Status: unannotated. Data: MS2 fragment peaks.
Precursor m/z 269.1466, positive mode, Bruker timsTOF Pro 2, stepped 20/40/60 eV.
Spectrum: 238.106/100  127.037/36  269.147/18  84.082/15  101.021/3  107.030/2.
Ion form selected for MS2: [M+H]+. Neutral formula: C14H18F2N2O. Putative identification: 2-(2,5-difluorophenyl)-1-{2-[(methylamino)methyl]pyrrolidin-1-yl}ethan-1-one. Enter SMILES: C1CCC(CNC)N1C(=O)Cc1cc(F)ccc1F.
